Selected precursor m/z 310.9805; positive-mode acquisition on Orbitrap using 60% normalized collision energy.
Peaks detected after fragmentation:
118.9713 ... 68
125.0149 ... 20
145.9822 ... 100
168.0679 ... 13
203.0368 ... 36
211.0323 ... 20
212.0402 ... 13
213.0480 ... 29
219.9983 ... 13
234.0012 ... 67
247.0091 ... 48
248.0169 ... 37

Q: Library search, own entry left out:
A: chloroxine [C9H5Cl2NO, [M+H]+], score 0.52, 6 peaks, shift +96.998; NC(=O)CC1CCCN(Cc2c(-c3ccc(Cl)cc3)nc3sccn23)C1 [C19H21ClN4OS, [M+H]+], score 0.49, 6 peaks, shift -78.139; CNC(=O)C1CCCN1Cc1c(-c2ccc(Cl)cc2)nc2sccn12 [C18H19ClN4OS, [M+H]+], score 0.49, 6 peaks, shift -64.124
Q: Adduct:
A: [M+H]+
Q: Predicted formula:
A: C13H8Cl2N2OS
Q: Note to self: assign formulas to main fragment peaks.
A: 248.0169 C12H9ClN2S+, 247.0091 C12H8ClN2S+, 234.0012 C11H7ClN2S+, 213.0480 C12H9N2S+, 211.0323 C12H7N2S+, 145.9822 C5H5ClNS+, 125.0149 C7H6Cl+, 118.9713 C4H4ClS+
Q: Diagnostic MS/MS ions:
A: 125.0149 = chlorobenzyl
Q: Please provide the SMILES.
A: O=C1CN=C(c2ccccc2Cl)c2cc(Cl)sc2N1
